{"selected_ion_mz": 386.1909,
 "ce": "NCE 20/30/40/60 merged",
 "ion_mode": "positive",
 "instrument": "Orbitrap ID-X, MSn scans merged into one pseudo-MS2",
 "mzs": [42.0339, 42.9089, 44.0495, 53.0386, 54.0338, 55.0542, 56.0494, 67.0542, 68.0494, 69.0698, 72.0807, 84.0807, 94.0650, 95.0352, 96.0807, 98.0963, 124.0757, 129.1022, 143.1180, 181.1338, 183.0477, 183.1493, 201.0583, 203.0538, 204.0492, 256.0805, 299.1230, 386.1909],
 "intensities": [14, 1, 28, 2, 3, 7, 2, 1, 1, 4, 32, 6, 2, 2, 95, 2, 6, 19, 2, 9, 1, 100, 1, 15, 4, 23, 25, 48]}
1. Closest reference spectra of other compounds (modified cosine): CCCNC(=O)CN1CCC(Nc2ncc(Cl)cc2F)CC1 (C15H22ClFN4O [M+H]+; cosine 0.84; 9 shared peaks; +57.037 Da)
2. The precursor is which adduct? [M+H]+
3. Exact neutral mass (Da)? 385.1838
4. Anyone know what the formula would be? C16H22F3N7O
5. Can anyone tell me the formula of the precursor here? C16H23F3N7O+
6. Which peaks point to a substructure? 84.0807 = tetrahydropyridinium (piperidine type)
7. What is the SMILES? CCCNC(=O)CN1CCC(Nc2cc(C(F)(F)F)nc3ncnn23)CC1
